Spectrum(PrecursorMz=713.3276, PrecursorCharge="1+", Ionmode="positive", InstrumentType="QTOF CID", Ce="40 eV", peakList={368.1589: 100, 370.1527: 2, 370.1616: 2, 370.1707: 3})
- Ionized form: [2M+Na]+
- What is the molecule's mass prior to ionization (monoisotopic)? 345.1689
- Empirical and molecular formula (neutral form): C18H23N3O4
- Top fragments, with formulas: 368.1589 C18H23N3NaO4+
- Double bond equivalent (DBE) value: 9
